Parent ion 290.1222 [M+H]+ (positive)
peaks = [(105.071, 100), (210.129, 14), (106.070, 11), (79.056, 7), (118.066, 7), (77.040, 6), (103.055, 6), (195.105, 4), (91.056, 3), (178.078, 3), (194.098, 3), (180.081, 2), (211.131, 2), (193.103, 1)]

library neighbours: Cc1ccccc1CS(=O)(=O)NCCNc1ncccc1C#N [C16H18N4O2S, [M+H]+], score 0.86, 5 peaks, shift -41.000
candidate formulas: C10H21F2NO4S (-3.5 ppm), C12H19NO7 (-4.2 ppm), C16H19NO2S (+4.4 ppm), C13H23NO2S2 (-7.3 ppm), C11H19F4NOS (+8.9 ppm); 28 CHNOPSFCl formulas within 10 ppm
formula: C16H19NO2S
fragments: 210.129 C15H16N+; 105.071 C8H9+; 79.056 C6H7+
diagnostic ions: 91.056 = benzyl/tropylium, 77.040 = phenyl
rdbe: 8
smiles: Cc1cccc(CNc2ccccc2CS(C)(=O)=O)c1
name: 2-(methanesulfonylmethyl)-N-[(3-methylphenyl)methyl]aniline
instrument: Bruker timsTOF Pro 2
collision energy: 40 eV
